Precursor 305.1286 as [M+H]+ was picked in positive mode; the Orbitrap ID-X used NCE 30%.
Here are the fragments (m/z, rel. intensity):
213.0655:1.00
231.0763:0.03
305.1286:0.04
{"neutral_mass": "304.1212", "candidate_formulas": "C19H16N2O2 (+0.5 ppm), C14H19F3N2S (-2.6 ppm), C11H20N4O4S (+2.6 ppm), C9H22F2N4OS2 (+3.3 ppm), C14H16F4N2O (+4.8 ppm); 22 CHNOPSFCl formulas within 5 ppm", "formula": "C19H16N2O2", "precursor_ion": "C19H17N2O2+", "fragments": "213.0655 C12H9N2O2+", "groups": "ketone, benzene ring, pyrazole", "smiles": "CC(=O)c1nn(-c2ccccc2)cc1C(=O)c1ccc(C)cc1"}
